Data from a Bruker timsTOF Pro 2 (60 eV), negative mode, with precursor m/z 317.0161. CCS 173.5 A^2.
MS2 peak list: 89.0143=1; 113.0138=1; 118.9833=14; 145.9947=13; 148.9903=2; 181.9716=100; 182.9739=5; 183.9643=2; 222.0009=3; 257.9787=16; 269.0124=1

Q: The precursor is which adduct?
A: [M-H]-
Q: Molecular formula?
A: C15H11ClN2O2S
Q: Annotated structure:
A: COc1cccc(C(=O)Nc2nc3ccc(Cl)cc3s2)c1
Q: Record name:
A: N-(6-chloro-1,3-benzothiazol-2-yl)-3-methoxybenzamide
